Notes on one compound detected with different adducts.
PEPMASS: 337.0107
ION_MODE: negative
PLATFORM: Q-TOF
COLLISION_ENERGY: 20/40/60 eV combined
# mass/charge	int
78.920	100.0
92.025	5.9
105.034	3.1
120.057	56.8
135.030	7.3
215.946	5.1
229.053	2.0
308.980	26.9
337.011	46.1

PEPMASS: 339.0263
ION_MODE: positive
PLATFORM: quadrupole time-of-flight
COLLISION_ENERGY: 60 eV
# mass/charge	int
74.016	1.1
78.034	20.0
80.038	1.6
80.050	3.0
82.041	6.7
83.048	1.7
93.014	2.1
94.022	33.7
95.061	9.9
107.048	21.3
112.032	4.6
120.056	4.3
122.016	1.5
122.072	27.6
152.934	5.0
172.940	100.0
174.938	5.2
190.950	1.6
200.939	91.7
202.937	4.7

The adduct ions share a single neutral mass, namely 338.0180 from 337.0107 as [M-H]-, 338.0190 from 339.0263 as [M+H]+.
1. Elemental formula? C13H12BrFN4O
2. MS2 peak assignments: from the [M+H]+ precursor, 172.940 C6H3BrF+, 152.934 C6H2Br+, 120.056 C6H6N3+, 94.022 C6H3F+
3. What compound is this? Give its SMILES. C1CCC1(NC(=O)c1ccc(F)cc1Br)c1nnc[nH]1
